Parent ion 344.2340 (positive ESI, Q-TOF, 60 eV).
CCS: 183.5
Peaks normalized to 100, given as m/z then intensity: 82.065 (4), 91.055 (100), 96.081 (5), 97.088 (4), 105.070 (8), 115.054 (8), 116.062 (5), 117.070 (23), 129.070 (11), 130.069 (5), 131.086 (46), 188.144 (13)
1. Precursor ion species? [M+H]+
2. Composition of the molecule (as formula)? C20H29N3O2
3. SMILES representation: C(C(=O)N1CCN(C(C)=O)CC1)N1CCC(Cc2ccccc2)C1C
